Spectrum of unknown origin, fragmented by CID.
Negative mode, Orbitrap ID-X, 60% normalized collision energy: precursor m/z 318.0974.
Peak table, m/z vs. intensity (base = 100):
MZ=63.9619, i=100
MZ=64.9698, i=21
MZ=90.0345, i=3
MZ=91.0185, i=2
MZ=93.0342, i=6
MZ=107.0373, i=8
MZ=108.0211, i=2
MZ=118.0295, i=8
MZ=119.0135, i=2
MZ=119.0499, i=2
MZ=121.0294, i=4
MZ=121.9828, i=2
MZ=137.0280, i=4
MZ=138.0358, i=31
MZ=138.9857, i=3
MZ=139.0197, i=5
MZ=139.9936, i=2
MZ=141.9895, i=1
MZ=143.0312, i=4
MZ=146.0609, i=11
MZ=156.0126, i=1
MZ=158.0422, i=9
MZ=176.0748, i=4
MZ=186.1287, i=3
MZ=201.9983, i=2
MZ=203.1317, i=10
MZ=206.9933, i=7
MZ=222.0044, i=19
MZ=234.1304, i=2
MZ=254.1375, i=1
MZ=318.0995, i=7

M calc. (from [M-H]-): 318.0974 + 1.0073 = 319.1047 Da
Mass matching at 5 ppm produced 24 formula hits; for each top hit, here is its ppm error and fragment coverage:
C8H20F2N5O2PS +1.1 ppm, 67%
C17H18FNO2S +1.4 ppm, 85%
C14H19F2NO3S -2.2 ppm, 99%
Second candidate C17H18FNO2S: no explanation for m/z 222.0044. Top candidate C14H19F2NO3S: C7H6F2NO3S-.
The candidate C14H19F2NO3S wins on explained fragment intensity; error -2.2 ppm, RDBE 5.
Annotated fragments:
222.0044 C7H6F2NO3S-, loss of C7H12
206.9933 C7H5F2O3S-, loss of C7H13N
176.0748 C7H14NO2S-, loss of C7H4F2O
143.0312 C7H5F2O-, loss of C7H13NO2S
93.0342 C6H5O-, loss of C8H13F2NO2S
64.9698 HO2S-, loss of C14H17F2NO
63.9619 O2S-, loss of C14H18F2NO
Which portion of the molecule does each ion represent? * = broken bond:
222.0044 *NS(=O)(=O)c1ccc(OC(F)F)cc1
206.9933 *S(=O)(=O)c1ccc(OC(F)F)cc1
176.0748 *S(=O)(=O)NC1CCCCCC1
143.0312 *c1ccc(OC(F)F)cc1
It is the C14H19F2NO3S compound drawn as O=S(=O)(NC1CCCCCC1)c1ccc(OC(F)F)cc1.
